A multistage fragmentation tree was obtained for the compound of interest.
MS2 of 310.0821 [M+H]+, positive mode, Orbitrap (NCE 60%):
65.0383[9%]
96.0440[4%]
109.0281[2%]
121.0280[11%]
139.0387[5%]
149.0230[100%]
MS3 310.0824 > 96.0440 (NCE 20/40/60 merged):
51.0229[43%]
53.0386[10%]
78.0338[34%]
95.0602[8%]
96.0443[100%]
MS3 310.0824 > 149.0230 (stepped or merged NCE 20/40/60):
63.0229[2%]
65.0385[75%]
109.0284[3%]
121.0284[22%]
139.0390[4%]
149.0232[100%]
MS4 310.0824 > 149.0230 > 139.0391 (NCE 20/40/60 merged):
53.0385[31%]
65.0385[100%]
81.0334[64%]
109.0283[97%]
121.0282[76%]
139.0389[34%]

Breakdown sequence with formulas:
C16H12N3O4+ -(C8H7N3O)-> C8H5O3+
{"formula": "C16H11N3O4", "smiles": "c1ccc(-c2cc(NC(=O)c3ccc4c(c3)OCO4)on2)nc1", "name": "N-[3-(PYRIDIN-2-YL)-1,2-OXAZOL-5-YL]-2H-1,3-BENZODIOXOLE-5-CARBOXAMIDE"}
